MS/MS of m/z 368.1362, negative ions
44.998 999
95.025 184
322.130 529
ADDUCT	[M+HCOO]-
NEUTRAL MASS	323.1382
CANDIDATE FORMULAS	C17H17N5O2 (-0.7 ppm), C14H21ClF3N3 (+1.2 ppm), C16H21NO6 (+3.4 ppm), C12H20F3N5S (-3.6 ppm), C14H18FN5O3 (-4.2 ppm); 17 CHNOPSFCl formulas within 5 ppm
FORMULA	C17H17N5O2
FRAGMENTS	322.130 C17H16N5O2-, 95.025 C4H3N2O-
NEUTRAL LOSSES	CH2O2 (formic acid from the adduct) to 322.130
SMILES	Cn1nc(-c2ccccc2)cc1C(=O)NCCn1ncccc1=O
INSTRUMENT	Orbitrap ID-X
COLLISION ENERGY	NCE 15
